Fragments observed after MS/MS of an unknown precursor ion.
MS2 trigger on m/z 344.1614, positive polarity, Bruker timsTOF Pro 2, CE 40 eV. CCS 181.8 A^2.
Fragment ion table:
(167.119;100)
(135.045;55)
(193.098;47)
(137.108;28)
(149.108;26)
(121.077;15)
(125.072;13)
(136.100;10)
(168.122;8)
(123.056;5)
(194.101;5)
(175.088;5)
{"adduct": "[M+H]+", "formula": "C18H21N3O4", "smiles": "CCn1ccnc1C1OCCC1C(=O)NCc1cccc2c1OCO2"}
